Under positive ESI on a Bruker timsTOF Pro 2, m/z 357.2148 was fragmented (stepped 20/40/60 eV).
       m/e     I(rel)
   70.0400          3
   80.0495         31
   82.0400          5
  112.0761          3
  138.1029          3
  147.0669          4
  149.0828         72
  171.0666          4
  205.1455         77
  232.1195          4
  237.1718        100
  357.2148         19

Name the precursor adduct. [M+H]+
Calculated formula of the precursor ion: C17H25N8O+
Neutral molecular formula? C17H24N8O
Please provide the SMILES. COC1CC(c2nnc3cnccn23)N(Cc2ncnn2CC(C)C)C1
